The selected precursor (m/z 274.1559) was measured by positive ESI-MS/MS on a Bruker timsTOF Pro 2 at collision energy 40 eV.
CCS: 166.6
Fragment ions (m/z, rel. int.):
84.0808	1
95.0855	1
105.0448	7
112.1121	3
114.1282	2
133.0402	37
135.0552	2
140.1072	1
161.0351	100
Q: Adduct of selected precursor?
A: [M+H]+
Q: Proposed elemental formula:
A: C15H19N3O2
Q: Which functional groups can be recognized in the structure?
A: amide, benzene ring, imidazole, long alkyl chain
Q: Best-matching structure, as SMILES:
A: O=C(c1ccc2[nH]c(=O)[nH]c2c1)N1CCCCCCC1
